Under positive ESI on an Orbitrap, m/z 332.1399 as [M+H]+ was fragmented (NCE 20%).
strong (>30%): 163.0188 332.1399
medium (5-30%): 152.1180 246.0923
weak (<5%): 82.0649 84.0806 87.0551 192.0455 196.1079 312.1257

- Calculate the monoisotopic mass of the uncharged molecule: 331.1332
- Assign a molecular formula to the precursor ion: C17H19FN3O3+
- Major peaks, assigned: 246.0923 C14H13FNO2+, 163.0188 C9H4FO2+, 152.1180 C8H14N3+
- Note: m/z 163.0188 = C9H4FO2+
- Going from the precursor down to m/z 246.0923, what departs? C3H6N2O
- Key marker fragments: 84.0806 = tetrahydropyridinium (piperidine type)
- Suggest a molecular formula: C17H18FN3O3
- Double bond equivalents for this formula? 10
- Can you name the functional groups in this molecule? amide; urea; benzene ring; piperidine; furan; aryl fluoride
- Write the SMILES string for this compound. O=C(c1cc(F)cc2ccoc12)N1CCC(N2CCNC2=O)CC1
